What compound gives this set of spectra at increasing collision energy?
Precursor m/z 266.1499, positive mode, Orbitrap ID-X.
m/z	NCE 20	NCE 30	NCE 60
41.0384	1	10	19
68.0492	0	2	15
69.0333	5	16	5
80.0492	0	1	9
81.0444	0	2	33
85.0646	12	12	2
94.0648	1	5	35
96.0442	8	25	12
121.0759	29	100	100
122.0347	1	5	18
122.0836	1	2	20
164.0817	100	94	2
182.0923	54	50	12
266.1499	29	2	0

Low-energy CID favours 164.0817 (C8H10N3O+), whereas high-energy CID favours 121.0759 (C7H9N2+).
{"adduct": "[M+H]+", "fragments": "182.0923 C8H12N3O2+; 164.0817 C8H10N3O+; 122.0836 C7H10N2+; 122.0347 C5H4N3O+; 121.0759 C7H9N2+; 96.0442 C5H6NO+; 94.0648 C6H8N+; 85.0646 C5H9O+", "formula": "C13H19N3O3", "smiles": "C1CCC(C(=O)NOC2CCCCO2)c2ccnn21"}
